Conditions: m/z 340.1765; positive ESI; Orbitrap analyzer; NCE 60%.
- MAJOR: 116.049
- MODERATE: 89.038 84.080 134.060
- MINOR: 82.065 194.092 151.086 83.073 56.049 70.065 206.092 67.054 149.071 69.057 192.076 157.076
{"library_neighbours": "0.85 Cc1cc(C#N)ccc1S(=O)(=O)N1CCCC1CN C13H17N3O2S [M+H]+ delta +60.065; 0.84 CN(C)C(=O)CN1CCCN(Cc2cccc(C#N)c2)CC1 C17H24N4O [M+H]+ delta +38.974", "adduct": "[M+H]+", "formula": "C18H21N5O2", "fragments": "116.049 C8H6N+; 89.038 C7H5+; 84.080 C5H10N+", "groups": "primary amine, nitrile, benzene ring, piperidine, pyrimidine", "smiles": "Cn1c(=O)cc(N2CCCC(N)C2)n(Cc2ccccc2C#N)c1=O", "name": "Alogliptin"}
